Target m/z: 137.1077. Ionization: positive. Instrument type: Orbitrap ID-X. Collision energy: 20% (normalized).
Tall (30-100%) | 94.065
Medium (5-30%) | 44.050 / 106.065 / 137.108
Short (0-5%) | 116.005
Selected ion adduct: [M+H]+. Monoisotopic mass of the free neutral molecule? 136.1000. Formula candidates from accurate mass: C8H12N2 (+2.8 ppm). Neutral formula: C8H12N2. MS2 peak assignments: 106.065 C7H8N+, 94.065 C6H8N+, 44.050 C2H6N+. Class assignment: Amines. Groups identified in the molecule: secondary amine; pyridine. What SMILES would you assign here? CNCCc1ccccn1. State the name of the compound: betahistine. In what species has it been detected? Caenorhabditis elegans.
